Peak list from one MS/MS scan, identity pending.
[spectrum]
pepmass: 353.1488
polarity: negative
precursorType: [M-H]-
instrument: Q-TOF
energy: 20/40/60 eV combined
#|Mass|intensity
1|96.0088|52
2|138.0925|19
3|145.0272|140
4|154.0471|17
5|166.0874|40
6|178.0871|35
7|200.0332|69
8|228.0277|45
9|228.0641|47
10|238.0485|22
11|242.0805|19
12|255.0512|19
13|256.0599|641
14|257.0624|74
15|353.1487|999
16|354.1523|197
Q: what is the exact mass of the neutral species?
354.1555
Seeing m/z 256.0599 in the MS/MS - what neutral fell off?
C6H11N
Predicted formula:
C18H21F3N2O2
RDBE:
8
Q: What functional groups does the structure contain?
amide, lactam, benzene ring, trifluoromethyl
Propose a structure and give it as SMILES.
O=C(NCc1ccc(C(F)(F)F)cc1)C1CC(=O)N(C2CCCC2)C1
